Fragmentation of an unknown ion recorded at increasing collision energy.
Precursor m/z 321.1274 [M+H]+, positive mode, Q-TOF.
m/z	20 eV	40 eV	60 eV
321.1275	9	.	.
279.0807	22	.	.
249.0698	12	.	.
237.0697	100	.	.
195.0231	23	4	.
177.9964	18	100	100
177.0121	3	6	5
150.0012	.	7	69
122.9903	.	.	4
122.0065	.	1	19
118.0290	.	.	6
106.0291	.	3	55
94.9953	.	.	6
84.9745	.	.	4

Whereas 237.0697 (C11H13N2O2S+) is the most intense fragment under gentle conditions, 177.9964 (C8H4NO2S+) prevails under harsh ones.
fragments: 279.0807 C13H15N2O3S+, 249.0698 C12H13N2O2S+, 237.0697 C11H13N2O2S+, 177.9964 C8H4NO2S+, 150.0012 C7H4NOS+, 122.0065 C6H4NS+, 106.0291 C6H4NO+
formula: C16H20N2O3S
smiles: CC(C)N(C(=O)c1csc(-c2ccoc2)n1)C1CCOCC1
